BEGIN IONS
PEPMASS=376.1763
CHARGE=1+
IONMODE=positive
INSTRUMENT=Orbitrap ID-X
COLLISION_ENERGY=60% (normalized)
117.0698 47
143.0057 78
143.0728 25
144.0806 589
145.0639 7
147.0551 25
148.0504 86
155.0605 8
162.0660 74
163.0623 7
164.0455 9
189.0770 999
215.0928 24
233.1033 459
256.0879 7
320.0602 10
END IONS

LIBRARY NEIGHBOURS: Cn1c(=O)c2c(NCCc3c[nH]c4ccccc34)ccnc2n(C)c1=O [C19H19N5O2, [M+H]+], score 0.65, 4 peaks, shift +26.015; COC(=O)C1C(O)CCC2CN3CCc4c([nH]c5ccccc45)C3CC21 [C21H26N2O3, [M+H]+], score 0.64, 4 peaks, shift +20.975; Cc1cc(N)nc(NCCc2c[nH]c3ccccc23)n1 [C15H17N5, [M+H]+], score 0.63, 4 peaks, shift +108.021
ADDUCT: [M+H]+
FORMULA: C21H21N5O2
GROUPS: benzene ring, pyridine, indole, morpholine, pyrimidine
SMILES: O=c1c2cnc(N3CCOCC3)nc2ccn1CCc1c[nH]c2ccccc12
